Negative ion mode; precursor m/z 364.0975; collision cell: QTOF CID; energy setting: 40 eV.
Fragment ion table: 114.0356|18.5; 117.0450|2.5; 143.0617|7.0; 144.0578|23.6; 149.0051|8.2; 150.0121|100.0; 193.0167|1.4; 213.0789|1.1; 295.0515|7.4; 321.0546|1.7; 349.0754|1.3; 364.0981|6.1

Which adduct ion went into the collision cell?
[M-H]-
Neutral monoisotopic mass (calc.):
365.1043
Formulas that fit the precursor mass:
C19H16ClN5O (+1.2 ppm), C10H17F5N5O2P (+2.1 ppm), C9H22ClF2N7S2 (+3.6 ppm), C22H12FN5 (-7.9 ppm); 109 CHNOPSFCl formulas within 10 ppm
Which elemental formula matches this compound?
C19H16ClN5O
What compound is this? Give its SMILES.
CC(NC(=O)c1cc2c(Cl)cccc2[nH]1)c1ccc(-n2cncn2)cc1
What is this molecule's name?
4-chloro-N-{1-[4-(1H-1,2,4-triazol-1-yl)phenyl]ethyl}-1H-indole-2-carboxamide
